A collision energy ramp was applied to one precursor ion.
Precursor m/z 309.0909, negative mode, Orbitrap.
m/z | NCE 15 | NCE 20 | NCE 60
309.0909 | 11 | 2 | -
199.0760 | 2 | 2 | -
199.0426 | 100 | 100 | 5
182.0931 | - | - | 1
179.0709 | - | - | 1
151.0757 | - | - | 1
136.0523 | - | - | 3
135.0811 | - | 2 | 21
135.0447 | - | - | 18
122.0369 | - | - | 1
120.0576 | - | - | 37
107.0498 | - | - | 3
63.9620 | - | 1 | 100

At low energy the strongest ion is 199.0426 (C9H11O3S-), but at high energy 63.9620 (O2S-) outgrows it.
Give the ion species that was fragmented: [M-H]-
For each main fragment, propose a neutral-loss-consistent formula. 199.0426 C9H11O3S-, 135.0811 C9H11O-, 120.0576 C8H8O-, 63.9620 O2S-
Which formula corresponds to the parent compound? C14H18N2O4S
Enter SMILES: COc1c(C)cc(C)cc1S(=O)(=O)Nc1c(C)noc1C
